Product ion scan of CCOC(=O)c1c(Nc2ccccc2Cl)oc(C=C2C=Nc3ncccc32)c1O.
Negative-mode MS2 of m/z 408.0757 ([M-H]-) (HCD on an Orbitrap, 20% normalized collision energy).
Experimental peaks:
[227.0818,0.02] [326.0554,0.12] [327.0634,0.02] [362.0318,0.06] [408.0736,1.00]
